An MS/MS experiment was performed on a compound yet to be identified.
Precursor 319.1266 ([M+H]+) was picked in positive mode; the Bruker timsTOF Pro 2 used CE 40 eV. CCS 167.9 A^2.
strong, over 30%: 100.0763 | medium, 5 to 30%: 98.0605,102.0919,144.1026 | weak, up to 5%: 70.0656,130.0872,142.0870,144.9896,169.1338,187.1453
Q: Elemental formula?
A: C12H22N4O2S2
Q: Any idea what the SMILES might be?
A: CSc1nnc(CN(C)CC(O)CN2CCOCC2)s1
